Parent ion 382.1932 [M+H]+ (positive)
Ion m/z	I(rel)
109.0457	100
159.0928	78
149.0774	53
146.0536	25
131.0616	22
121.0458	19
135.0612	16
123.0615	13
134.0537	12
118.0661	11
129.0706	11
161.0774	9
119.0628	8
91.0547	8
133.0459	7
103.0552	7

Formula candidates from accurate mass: C17H27F4N3S (-0.7 ppm), C15H29F5NO2P (+0.8 ppm), C22H24FN3O2 (+1.8 ppm); 63 CHNOPSFCl formulas within 10 ppm
What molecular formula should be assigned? C22H24FN3O2
Which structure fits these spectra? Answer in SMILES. CCn1c(CNC(=O)C2(c3cccc(F)c3)CCOCC2)nc2ccccc21
Instrument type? Bruker timsTOF Pro 2
Energy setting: 60 eV
CCS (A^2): 190.5
